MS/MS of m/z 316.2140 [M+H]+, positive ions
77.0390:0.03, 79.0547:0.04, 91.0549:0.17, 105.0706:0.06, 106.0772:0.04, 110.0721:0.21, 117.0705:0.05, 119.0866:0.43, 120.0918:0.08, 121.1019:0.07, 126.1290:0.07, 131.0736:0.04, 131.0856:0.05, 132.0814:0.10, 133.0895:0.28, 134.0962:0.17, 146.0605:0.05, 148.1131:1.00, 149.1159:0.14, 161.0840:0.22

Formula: C17H25N5O
Precursor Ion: C17H26N5O+
Name: 2-{[(4,5-dimethyl-4H-1,2,4-triazol-3-yl)methyl](methyl)amino}-N-(2,4,6-trimethylphenyl)acetamide
Smiles: Cc1cc(C)c(NC(=O)CN(C)Cc2nnc(C)n2C)c(C)c1
Instrument: Bruker timsTOF Pro 2
Collision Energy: 60 eV
Ccs: 182.5
